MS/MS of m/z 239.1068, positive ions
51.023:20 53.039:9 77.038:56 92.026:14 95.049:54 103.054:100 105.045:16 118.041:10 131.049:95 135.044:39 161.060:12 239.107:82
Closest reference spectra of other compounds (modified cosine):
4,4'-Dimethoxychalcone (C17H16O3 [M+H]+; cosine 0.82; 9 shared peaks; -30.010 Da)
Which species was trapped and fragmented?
[M+H]+
Which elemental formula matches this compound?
C16H14O2
What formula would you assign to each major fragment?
135.044 C8H7O2+, 131.049 C9H7O+, 103.054 C8H7+, 95.049 C6H7O+, 77.038 C6H5+
Translate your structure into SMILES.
COc1ccc(C(=O)C=Cc2ccccc2)cc1
Which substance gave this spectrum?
4'-Methoxychalcone
MS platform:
Orbitrap ID-X, MSn scans merged into one pseudo-MS2
Which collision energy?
stepped or merged NCE 20/30/40/60
